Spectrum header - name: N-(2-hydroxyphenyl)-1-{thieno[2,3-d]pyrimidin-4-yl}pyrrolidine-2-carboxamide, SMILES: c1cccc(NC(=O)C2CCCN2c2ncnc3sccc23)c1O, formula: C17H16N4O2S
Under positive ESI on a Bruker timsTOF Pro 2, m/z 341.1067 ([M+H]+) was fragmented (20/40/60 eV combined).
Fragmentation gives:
- MAJOR [> 30 %]: 341.1084 [C17H17N4O2S+],204.0600 [C10H10N3S+]
- MODERATE [5–30 %]: 177.0367,176.0287 [C8H6N3S+],150.0256,232.0550 [C11H10N3OS+],136.0097 [C6H4N2S+]
- MINOR [≤ 5 %]: 135.0019 [C6H3N2S+],175.0330 [C9H7N2S+],164.0287 [C7H6N3S+],189.0387
